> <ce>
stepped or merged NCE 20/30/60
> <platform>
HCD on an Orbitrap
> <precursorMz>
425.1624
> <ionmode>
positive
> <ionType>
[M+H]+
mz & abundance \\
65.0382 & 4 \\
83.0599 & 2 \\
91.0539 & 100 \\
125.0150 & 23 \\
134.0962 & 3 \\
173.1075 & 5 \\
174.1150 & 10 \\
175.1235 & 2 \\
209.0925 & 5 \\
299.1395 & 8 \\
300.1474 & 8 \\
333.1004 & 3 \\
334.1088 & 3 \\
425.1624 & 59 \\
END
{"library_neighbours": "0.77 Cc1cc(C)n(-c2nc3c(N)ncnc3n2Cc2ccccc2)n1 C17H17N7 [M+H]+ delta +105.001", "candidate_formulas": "C24H25ClN2O3 (-0.6 ppm), C14H31ClFN2O7P (+2.3 ppm), C20H26FN2O5P (-2.9 ppm); 96 CHNOPSFCl formulas within 5 ppm", "formula": "C24H25ClN2O3", "fragments": "174.1150 C11H14N2+; 125.0150 C7H6Cl+; 91.0539 C7H7+", "diagnostic_ions": "125.0150 = chlorobenzyl, 91.0539 = benzyl/tropylium", "smiles": "O=c1cc(CN2CCN(Cc3ccccc3)CC2)occ1OCc1cccc(Cl)c1"}
